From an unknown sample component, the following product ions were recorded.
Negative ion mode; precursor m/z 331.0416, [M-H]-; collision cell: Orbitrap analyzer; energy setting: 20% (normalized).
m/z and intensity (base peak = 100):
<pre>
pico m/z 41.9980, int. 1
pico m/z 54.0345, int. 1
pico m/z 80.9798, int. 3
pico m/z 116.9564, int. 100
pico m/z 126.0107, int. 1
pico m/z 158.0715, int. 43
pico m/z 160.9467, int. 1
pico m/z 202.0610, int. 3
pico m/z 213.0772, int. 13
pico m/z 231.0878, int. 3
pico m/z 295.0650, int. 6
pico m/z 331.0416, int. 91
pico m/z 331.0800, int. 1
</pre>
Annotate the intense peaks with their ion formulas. 295.0650 C15H11N4OS-, 213.0772 C11H9N4O-, 158.0715 C9H8N3-, 116.9564 C4H2ClS-, 80.9798 C4HS-. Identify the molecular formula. C15H13ClN4OS. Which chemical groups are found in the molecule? amide; pyridine; thiophene; pyrazole; aryl chloride. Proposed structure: Cn1nc(-c2ccncc2)cc1CNC(=O)c1ccc(Cl)s1.
